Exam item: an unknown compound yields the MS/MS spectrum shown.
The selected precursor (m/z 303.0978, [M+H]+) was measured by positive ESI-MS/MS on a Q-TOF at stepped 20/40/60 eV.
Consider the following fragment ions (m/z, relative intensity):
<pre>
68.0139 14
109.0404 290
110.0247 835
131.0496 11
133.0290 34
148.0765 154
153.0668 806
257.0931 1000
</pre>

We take [M+H]+, so the intact neutral weighs 303.0978 - 1.0073 = 302.0905 Da.
Mass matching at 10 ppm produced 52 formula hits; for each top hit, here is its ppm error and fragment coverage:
C15H14N2O5 +0.8 ppm, 100%
C12H15FN2O6 -2.9 ppm, 100%
C10H15ClN6O3 +3.7 ppm, 100%
Coverage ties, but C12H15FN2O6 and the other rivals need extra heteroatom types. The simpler C15H14N2O5 is right (+0.8 ppm; RDBE 10).
Explaining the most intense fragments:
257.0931 C14H13N2O3+, loss of formic acid (or H2O + CO) (CH2O2)
153.0668 C7H9N2O2+, loss of C8H6O3
148.0765 C9H10NO+, loss of C6H5NO4
133.0290 C8H5O2+, loss of C7H10N2O3
110.0247 C5H4NO2+, loss of C10H11NO3
109.0404 C5H5N2O+, loss of C10H10O4
Each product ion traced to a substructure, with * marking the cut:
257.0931 *C1c2ccccc2OCCN1C(=O)c1ncoc1C
153.0668 *CCN(*)C(=O)c1ncoc1C
148.0765 *C1c2ccccc2OCCN1*
133.0290 *c1ccccc1C(*)C(=O)O
What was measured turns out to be O=C(O)C1c2ccccc2OCCN1C(=O)c1ncoc1C, i.e. C15H14N2O5.
Why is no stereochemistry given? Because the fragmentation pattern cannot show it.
